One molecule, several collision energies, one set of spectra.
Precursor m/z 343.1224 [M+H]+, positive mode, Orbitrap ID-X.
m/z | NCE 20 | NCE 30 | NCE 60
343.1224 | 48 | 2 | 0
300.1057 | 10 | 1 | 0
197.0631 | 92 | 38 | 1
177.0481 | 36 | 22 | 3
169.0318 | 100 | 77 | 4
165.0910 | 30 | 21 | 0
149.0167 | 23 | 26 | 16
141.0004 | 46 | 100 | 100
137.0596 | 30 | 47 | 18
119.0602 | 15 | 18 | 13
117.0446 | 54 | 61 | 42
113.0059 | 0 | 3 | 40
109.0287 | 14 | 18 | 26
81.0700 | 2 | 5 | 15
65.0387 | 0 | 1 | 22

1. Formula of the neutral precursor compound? C17H18N4O2S
2. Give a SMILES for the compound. c1cc(OCCSc2nnnn2-c2ccccc2)ccc1OCC
